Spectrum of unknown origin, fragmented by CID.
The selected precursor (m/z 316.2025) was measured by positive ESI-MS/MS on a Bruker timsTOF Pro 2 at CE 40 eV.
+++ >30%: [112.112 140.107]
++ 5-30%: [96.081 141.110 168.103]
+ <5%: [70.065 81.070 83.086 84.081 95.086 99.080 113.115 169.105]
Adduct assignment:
[M+H]+
Neutral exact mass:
315.1947
Formula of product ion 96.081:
C6H10N+
What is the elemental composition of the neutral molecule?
C18H25N3O2
Can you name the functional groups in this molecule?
amide, lactam, pyridine
Assigned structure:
C1(=O)CCCCCCN1CC(=O)N(Cc1cccnc1)C1CC1
